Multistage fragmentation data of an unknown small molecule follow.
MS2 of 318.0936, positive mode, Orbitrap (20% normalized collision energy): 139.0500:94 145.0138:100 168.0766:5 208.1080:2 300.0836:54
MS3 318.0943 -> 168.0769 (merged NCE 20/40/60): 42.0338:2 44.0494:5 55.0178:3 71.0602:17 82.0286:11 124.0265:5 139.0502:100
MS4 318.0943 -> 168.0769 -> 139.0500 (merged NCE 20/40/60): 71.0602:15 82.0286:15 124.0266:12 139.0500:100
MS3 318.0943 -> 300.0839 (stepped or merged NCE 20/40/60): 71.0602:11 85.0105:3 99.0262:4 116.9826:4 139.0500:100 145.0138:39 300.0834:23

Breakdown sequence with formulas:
C12H20N3O3S2+ -(C5H10OS2)-> C7H10N3O2+ -(CH3N)-> C6H7N2O2+
C12H20N3O3S2+ -(H2O)-> C12H18N3O2S2+
Which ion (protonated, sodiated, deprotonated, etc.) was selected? [M+H]+. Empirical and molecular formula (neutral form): C12H19N3O3S2. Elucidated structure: COc1nn(C)cc1C(=O)NCC1(O)CSCCSC1.
